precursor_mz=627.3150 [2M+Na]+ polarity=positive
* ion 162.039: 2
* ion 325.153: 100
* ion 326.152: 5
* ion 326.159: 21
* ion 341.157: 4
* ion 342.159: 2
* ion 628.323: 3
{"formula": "C17H22N2O3", "instrument": "Bruker timsTOF Pro 2", "collision_energy": "20/40/60 eV combined", "ccs": "255.1"}
